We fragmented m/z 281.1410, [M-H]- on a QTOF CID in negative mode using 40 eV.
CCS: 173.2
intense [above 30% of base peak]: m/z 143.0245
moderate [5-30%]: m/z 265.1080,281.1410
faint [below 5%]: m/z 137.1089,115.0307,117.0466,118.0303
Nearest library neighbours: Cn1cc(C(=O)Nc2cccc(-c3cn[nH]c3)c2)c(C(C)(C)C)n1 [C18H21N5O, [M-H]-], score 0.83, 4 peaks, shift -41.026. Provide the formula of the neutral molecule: C16H18N4O. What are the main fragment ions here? 265.1080 C15H13N4O-, 143.0245 C8H3N2O-, 137.1089 C8H13N2-. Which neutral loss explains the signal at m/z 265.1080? CH4. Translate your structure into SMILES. Cn1nc(C(C)(C)C)cc1C(=O)Nc1ccccc1C#N. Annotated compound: 3-tert-butyl-N-(2-cyanophenyl)-1-methyl-1H-pyrazole-5-carboxamide.
